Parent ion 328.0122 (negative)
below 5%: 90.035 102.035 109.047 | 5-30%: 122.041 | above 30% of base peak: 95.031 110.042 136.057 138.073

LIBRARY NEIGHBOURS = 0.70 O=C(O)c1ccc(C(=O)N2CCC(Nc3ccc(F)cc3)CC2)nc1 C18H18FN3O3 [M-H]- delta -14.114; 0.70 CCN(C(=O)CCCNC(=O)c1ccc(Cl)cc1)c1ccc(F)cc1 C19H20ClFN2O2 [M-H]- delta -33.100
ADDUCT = [M-H]-
CANDIDATE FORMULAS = C13H12FNO4S2 (+0.9 ppm), C10H8ClF4N3O3 (+1.4 ppm), C16H6ClF2N3O (+8.3 ppm), C6H12F4N3O4PS (-8.4 ppm), C13H4F5N3O2 (-8.8 ppm); 85 CHNOPSFCl formulas within 10 ppm
FORMULA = C13H12FNO4S2
PRECURSOR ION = C13H11FNO4S2-
RDBE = 8
SMILES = CCN(c1cccc(F)c1)S(=O)(=O)c1cc(C(=O)O)cs1
INSTRUMENT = Bruker timsTOF Pro 2
COLLISION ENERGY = 60 eV
CCS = 172.5
